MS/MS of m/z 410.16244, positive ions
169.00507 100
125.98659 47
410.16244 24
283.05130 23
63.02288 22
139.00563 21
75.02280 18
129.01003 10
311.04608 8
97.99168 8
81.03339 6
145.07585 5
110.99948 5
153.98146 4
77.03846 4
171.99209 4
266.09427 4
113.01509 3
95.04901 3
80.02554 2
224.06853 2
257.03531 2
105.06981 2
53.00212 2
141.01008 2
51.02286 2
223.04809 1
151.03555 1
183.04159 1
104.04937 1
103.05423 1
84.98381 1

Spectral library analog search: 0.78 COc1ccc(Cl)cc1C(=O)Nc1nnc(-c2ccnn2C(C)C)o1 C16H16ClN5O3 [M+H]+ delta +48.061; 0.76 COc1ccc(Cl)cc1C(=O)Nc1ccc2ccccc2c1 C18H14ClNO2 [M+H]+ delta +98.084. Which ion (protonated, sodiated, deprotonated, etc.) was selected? [M+H]+. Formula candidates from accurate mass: C17H25F2NO8 (+0.8 ppm), C15H25ClF5N3O2 (-0.9 ppm), C23H24ClN3O2 (-1.3 ppm), C10H29Cl2N9O2S (+2.4 ppm); 67 CHNOPSFCl formulas within 5 ppm. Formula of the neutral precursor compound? C23H24ClN3O2. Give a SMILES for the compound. O(C)c1ccc(Cl)cc1C(=O)N1CCC(Cn2ccnc2-c2ccccc2)CC1. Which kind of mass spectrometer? Orbitrap ID-X, MSn scans merged into one pseudo-MS2. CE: merged NCE 20/40/45/60.
